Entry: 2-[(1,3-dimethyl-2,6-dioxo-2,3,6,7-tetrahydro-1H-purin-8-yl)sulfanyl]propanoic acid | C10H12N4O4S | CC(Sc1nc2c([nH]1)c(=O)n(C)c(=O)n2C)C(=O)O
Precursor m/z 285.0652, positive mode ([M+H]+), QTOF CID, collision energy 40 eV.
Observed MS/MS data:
[69.044, 16] [95.060, 26] [99.002, 36] [100.009, 13] [123.056, 18] [124.051, 12] [127.020, 22] [152.046, 29] [154.044, 34] [155.015, 91] [181.072, 17] [182.039, 68] [184.019, 35] [211.027, 17] [212.037, 100] [239.060, 73]
